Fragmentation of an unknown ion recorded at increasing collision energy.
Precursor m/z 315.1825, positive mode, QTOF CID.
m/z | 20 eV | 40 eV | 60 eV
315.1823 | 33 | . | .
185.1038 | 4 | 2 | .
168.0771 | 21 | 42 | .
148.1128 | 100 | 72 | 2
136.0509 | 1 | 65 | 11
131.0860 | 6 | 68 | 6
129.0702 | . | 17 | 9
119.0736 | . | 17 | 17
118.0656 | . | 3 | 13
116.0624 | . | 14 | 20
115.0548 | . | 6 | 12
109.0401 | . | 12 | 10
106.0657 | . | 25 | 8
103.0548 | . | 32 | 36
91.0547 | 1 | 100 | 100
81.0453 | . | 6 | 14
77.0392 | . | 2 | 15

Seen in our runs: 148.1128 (C10H14N+) tops the low-energy scan, 91.0547 (C7H7+) tops the high-energy scan.
Question: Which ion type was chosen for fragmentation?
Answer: [M+H]+
Question: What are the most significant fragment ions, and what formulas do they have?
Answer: 168.0771 C7H10N3O2+; 148.1128 C10H14N+; 136.0509 C6H6N3O+; 131.0860 C10H11+; 129.0702 C10H9+; 119.0736 C8H9N+; 118.0656 C8H8N+; 116.0624 C9H8+
Question: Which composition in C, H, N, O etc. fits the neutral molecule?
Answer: C17H22N4O2
Question: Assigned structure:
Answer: COCCn1cc(NC(=O)NCC2(c3ccccc3)CC2)cn1
